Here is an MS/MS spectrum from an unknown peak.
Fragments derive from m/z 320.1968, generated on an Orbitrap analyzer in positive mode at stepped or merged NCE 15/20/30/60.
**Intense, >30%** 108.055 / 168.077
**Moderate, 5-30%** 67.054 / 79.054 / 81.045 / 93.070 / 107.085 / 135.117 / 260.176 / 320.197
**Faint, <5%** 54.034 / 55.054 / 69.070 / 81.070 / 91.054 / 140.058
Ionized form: [M+H]+
Monoisotopic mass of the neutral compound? 319.1896
Main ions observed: 260.176 C15H22N3O+; 168.077 C7H10N3O2+; 135.117 C10H15+; 108.055 C5H6N3+; 93.070 C7H9+; 81.045 C4H5N2+; 79.054 C6H7+; 67.054 C5H7+
Empirical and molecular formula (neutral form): C17H25N3O3
Which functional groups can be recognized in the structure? ester; amide; methoxy; pyrazole
Connectivity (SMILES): COC(=O)C1c2cn[nH]c2CN1C(=O)CCC1CCCCCC1
